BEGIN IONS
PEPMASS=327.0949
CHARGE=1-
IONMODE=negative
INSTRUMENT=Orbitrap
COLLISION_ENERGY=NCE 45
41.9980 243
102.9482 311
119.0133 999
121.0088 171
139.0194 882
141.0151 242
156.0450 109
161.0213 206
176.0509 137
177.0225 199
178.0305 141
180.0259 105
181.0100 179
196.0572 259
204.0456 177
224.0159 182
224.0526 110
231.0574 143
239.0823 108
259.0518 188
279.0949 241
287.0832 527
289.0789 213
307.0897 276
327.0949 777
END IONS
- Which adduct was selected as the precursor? [M-H]-
- What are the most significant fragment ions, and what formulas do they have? 307.0897 C15H13F2N2O3-; 287.0832 C15H12FN2O3-; 119.0133 C7H3O2-
- m/z 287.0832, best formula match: C15H12FN2O3-
- Diagnostic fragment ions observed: 41.9980 = cyanate
- Assigned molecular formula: C15H15F3N2O3
- Note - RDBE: 8
- Output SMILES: O=C(c1cc(O)ccc1C(F)(F)F)N1CCN(C2CC2)C(=O)C1
